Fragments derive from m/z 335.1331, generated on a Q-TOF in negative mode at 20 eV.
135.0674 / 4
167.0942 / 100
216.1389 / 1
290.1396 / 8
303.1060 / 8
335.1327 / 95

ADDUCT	[M-H]-
CANDIDATE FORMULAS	C11H16N10O3 (-0.9 ppm), C16H18F2N4O2 (+1.8 ppm), C16H21FN4OS (-4.9 ppm), C12H14F2N10 (+9.8 ppm); 56 CHNOPSFCl formulas within 10 ppm
FORMULA	C16H18F2N4O2
PRECURSOR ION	C16H17F2N4O2-
FRAGMENTS	303.1060 C15H13F2N4O-; 167.0942 C7H11N4O-; 135.0674 C6H7N4-
GROUPS	amide, methoxy, benzene ring, pyrrolidine, aryl fluoride
SMILES	COC1CN(C(=O)CCc2cccc(F)c2F)CC1c1c[nH]nn1
